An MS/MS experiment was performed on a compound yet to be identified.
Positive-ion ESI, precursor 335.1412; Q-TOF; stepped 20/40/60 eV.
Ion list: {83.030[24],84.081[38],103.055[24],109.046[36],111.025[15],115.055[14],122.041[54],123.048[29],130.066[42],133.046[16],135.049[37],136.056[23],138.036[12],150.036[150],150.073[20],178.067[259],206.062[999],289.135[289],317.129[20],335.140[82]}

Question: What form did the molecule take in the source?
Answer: [M+H]+
Question: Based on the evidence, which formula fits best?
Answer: C17H19FN2O4
Question: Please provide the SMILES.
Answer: O=C(O)C1CCCCN1C(=O)c1cc(N2CCCC2=O)ccc1F
